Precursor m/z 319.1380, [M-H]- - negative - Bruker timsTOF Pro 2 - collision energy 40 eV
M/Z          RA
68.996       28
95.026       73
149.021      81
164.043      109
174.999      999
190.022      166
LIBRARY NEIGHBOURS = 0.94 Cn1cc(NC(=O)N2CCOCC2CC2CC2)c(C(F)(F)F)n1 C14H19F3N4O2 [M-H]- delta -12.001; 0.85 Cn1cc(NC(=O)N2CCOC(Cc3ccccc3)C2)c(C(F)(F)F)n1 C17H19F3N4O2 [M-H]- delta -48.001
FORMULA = C13H19F3N4O2
SMILES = Cn1cc(NC(=O)N(CC(C)(C)O)C2CC2)c(C(F)(F)F)n1
